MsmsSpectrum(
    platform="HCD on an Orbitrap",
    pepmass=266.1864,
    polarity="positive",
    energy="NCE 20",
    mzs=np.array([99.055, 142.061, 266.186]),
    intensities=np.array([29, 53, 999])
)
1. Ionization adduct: [M+H]+
2. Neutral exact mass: 265.1790
3. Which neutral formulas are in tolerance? C14H23N3O2 (+0.4 ppm), C7H23N9S (-2.2 ppm), C9H24ClN7 (+3.6 ppm), C11H24FN3O3 (-3.9 ppm)
4. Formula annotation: C14H23N3O2
5. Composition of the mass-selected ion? C14H24N3O2+
6. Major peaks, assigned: 142.061 C5H8N3O2+
7. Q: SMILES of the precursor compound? c1c(C(=O)NC(CC)C2CCCCC2)n(C)[nH]c1=O
